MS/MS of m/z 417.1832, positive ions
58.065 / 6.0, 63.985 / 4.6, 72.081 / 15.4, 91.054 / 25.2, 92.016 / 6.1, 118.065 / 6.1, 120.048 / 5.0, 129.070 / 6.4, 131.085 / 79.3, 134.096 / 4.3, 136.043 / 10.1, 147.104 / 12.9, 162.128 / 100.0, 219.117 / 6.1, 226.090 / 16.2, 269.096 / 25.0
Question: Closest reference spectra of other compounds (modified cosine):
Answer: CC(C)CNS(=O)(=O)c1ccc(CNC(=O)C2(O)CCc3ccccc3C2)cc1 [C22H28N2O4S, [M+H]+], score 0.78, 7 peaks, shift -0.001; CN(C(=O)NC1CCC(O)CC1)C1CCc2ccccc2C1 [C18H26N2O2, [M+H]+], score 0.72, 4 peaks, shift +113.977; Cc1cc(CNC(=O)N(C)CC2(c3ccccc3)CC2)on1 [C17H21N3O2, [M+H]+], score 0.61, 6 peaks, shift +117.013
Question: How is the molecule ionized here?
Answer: [M+H]+
Question: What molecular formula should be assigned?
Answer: C22H28N2O4S
Question: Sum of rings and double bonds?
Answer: 10
Question: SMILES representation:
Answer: CCN(CC)S(=O)(=O)c1ccc(CNC(=O)C2(O)CCc3ccccc3C2)cc1
Question: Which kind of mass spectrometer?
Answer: Orbitrap ID-X
Question: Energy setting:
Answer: stepped or merged NCE 20/30/60
